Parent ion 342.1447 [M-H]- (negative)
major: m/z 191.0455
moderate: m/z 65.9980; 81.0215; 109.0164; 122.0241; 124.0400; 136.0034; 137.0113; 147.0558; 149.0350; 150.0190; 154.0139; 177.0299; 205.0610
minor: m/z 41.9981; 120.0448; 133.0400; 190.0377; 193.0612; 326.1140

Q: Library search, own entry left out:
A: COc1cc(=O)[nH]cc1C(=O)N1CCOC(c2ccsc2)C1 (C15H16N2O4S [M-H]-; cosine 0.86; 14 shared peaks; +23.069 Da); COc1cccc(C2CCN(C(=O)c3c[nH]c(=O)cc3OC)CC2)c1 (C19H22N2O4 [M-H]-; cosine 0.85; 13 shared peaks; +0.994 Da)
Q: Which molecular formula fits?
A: C18H21N3O4
Q: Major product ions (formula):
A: 205.0610 C10H9N2O3-, 191.0455 C9H7N2O3-, 177.0299 C8H5N2O3-, 150.0190 C7H4NO3-, 137.0113 C6H3NO3-, 122.0241 C6H4NO2-, 109.0164 C5H3NO2-, 81.0215 C4H3NO-
Q: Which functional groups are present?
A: amide, methoxy, aniline nitrogen, benzene ring, pyridine, piperazine
Q: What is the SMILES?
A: c1c(OC)cccc1N1CCN(C(=O)c2c[nH]c(=O)cc2OC)CC1
Q: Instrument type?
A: Orbitrap ID-X
Q: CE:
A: NCE 60%
